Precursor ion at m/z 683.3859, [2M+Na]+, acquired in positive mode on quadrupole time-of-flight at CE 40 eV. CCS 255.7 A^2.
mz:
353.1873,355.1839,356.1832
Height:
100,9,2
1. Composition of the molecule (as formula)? C16H30N2O3S
2. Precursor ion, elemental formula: C32H60N4NaO6S2+
